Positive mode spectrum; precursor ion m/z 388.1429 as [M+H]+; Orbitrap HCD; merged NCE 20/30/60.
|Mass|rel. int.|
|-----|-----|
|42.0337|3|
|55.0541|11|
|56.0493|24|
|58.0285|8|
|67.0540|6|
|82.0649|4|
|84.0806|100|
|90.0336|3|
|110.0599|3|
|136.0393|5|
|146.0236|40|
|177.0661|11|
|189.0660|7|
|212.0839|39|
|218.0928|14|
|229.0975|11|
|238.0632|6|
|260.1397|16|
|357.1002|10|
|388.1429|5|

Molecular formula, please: C20H22ClN3O3. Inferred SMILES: CNC(=O)c1cccc(NC(=O)N2CCC(Oc3ccccc3Cl)CC2)c1.
